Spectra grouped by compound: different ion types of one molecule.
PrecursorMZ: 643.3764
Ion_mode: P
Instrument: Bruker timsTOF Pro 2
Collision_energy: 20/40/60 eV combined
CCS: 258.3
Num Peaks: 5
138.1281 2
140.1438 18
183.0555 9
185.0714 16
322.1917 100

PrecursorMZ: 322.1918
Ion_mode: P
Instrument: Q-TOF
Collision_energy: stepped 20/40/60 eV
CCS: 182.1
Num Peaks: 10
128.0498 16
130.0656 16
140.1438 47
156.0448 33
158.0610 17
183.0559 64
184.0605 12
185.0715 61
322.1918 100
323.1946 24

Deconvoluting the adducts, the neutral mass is 321.1846 from 643.3764 as [2M+H]+, 321.1845 from 322.1918 as [M+H]+.
FORMULA: C20H23N3O
FRAGMENTS: from the [2M+H]+ precursor, 322.1917 C20H24N3O+; 185.0714 C11H9N2O+; 183.0555 C11H7N2O+; 140.1438 C9H18N+
SMILES: c1ncncc1-c1ccccc1C(=O)N1CCC2(CCCCC2)C1
NAME: 2-[2-(pyrimidin-5-yl)benzoyl]-2-azaspiro[4.5]decane
